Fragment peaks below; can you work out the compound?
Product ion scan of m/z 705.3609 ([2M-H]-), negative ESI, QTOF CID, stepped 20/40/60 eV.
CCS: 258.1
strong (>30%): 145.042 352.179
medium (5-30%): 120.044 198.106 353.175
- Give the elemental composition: C19H23N5O2
- Predicted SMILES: C(=O)(NC(C)(CC)c1noc(-c2cc(C(C)C)[nH]n2)n1)c1ccccc1
- Name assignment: N-(2-{5-[5-(propan-2-yl)-1H-pyrazol-3-yl]-1,2,4-oxadiazol-3-yl}butan-2-yl)benzamide
